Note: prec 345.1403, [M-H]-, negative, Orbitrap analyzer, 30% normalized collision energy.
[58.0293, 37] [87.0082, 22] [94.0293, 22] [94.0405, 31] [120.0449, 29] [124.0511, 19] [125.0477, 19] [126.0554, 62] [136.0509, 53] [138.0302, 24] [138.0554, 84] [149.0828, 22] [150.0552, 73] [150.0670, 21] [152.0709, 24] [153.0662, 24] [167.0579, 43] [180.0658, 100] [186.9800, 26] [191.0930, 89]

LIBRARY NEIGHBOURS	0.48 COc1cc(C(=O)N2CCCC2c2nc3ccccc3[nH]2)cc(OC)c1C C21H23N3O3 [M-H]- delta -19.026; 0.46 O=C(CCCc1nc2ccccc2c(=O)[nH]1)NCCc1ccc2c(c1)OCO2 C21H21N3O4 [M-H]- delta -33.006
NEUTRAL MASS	346.1488
CANDIDATE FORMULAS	C12H17F3N8O (-0.5 ppm), C15H29Cl2FO3 (-0.6 ppm), C13H22N4O7 (-3.7 ppm), C9H18F4N8O2 (-3.8 ppm); 33 CHNOPSFCl formulas within 5 ppm
FORMULA	C13H22N4O7
GROUPS	carboxylic acid, amide, alcohol, methoxy, guanidine
NAME	Laninamivir
SMILES	COC(C(O)CO)C1OC(C(=O)O)=CC(N=C(N)N)C1NC(C)=O
